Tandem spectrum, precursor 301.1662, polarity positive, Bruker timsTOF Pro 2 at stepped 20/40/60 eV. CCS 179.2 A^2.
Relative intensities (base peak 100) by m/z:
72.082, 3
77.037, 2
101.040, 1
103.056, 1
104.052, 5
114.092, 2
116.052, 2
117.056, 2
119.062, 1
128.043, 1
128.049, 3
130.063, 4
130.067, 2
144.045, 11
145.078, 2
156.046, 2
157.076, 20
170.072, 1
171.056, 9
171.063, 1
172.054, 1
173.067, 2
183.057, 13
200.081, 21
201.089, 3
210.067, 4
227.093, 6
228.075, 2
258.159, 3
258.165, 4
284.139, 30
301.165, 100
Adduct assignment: [M+H]+
Mass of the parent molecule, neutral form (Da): 300.1586
What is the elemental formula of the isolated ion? C16H21N4O2+
For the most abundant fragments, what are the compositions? 284.139 C16H18N3O2+, 200.081 C11H10N3O+, 183.057 C11H7N2O+, 171.056 C10H7N2O+, 157.076 C10H9N2+
Annotate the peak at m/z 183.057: C11H7N2O+
Which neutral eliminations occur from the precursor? H3N (ammonia) to 284.139
Molecular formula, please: C16H20N4O2
Degree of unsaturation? 9
Which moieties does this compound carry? amide; benzene ring; pyrazole
Predicted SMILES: CC(C)CNC(=O)Cn1cc(C(N)=O)c(-c2ccccc2)n1
